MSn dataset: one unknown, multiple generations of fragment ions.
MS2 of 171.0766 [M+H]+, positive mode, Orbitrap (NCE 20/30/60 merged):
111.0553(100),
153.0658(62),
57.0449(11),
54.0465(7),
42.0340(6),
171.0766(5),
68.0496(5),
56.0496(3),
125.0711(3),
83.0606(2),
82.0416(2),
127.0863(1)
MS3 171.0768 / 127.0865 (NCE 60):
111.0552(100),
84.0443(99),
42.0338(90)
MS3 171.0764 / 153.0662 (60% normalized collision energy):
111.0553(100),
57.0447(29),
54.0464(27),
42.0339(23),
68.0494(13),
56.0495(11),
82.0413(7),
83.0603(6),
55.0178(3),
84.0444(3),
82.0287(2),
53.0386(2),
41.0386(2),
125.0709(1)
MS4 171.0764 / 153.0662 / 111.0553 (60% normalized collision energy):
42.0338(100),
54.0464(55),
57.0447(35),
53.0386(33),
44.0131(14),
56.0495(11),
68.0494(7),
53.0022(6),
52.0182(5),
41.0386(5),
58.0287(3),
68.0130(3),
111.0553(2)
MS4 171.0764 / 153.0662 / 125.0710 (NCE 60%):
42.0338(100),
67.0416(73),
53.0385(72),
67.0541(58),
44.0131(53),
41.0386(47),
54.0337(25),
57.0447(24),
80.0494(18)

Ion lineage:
C7H11N2O3+, minus CO2 gives C6H11N2O+
C7H11N2O3+, minus H2O gives C7H9N2O2+, minus C2H2O gives C5H7N2O+
C7H11N2O3+, minus H2O gives C7H9N2O2+, minus CO gives C6H9N2O+
1. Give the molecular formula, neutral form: C7H10N2O3
2. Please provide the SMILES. OC(=O)CCC1C(=O)NN=C1C
